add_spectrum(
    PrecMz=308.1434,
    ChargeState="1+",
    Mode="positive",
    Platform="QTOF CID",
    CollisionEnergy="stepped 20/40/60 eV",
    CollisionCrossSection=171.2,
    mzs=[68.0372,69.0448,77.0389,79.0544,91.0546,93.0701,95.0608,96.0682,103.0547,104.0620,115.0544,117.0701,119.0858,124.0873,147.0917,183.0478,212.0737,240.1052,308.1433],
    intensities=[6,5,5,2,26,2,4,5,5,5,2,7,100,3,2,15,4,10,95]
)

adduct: [M+H]+
formula: C15H21N3O2S
smiles: Cc1cc(C)c(S(=O)(=O)NCCCn2ccnc2)c(C)c1
name: N-[3-(1H-imidazol-1-yl)propyl]-2,4,6-trimethylbenzene-1-sulfonamide
